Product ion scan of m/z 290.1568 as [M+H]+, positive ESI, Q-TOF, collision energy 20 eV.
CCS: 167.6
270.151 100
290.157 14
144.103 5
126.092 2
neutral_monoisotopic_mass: 289.1489. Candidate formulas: C11H22F3NO4 (-2.0 ppm), C14H21F2NO3 (+2.0 ppm), C12H23F4NS (+2.7 ppm), C14H24FNO2S (-5.7 ppm), C12H21ClFN5 (+8.9 ppm); 15 CHNOPSFCl formulas within 10 ppm. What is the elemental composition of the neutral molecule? C14H21F2NO3. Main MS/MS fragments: 270.151 C14H21FNO3+; 144.103 C7H14NO2+. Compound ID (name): 2-[1-(4,4-difluorocyclohexanecarbonyl)piperidin-4-yl]acetic acid. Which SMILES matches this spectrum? O=C(O)CC1CCN(C(=O)C2CCC(F)(F)CC2)CC1.
